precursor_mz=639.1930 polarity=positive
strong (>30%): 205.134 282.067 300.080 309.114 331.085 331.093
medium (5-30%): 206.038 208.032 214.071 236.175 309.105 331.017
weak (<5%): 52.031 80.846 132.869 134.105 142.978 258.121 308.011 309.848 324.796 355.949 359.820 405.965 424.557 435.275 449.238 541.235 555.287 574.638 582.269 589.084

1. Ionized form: [2M+Na]+
2. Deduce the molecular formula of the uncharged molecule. C15H12N6O2
3. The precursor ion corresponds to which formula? C30H24N12NaO4+
4. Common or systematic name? 6-[(5-methyl-1,3-oxazol-2-yl)methyl]-3-phenyl-3H,6H,7H-[1,2,3]triazolo[4,5-d]pyrimidin-7-one
5. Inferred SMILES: Cc1cnc(Cn2cnc3c(nnn3-c3ccccc3)c2=O)o1
6. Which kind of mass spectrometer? Bruker timsTOF Pro 2
7. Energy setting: 40 eV
8. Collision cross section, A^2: 285.1
